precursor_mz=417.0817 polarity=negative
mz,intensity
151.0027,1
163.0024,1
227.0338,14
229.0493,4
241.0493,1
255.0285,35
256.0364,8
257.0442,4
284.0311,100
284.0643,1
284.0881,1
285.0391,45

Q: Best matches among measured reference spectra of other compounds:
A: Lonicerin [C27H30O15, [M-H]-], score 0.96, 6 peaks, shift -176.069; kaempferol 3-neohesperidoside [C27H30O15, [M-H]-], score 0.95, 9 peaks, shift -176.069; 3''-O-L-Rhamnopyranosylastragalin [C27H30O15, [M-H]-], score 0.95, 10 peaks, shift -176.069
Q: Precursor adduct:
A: [M-H]-
Q: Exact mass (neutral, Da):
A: 418.0900
Q: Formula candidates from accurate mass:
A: C26H20Cl2O (-0.3 ppm), C20H18O10 (-2.4 ppm), C12H19ClN10OS2 (+4.0 ppm), C18H11FN10S (+4.0 ppm); 136 CHNOPSFCl formulas within 5 ppm
Q: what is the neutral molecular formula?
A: C20H18O10
Q: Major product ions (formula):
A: 285.0391 C15H9O6-; 284.0311 C15H8O6-; 257.0442 C14H9O5-; 256.0364 C14H8O5-; 255.0285 C14H7O5-
Q: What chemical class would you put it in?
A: Flavonoid glycosides
Q: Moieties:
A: phenol; alcohol; benzene ring
Q: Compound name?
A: Juglanin
Q: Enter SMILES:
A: O=c1c(OC2OC(CO)C(O)C2O)c(-c2ccc(O)cc2)oc2cc(O)cc(O)c12
Q: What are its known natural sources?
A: Rosa gallica, Polygonum aviculare and 25 more
Q: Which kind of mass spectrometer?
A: Orbitrap ID-X
Q: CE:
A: 45% (normalized)
